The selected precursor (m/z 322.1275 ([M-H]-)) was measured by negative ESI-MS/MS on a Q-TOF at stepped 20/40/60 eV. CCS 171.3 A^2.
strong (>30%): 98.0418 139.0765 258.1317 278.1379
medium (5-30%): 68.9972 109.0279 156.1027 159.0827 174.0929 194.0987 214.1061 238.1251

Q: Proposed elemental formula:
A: C14H20F3NO4
Q: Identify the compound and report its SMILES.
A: CC1OC(C)C(C(=O)N2CCC(C(=O)O)(C(F)(F)F)C2)C1C
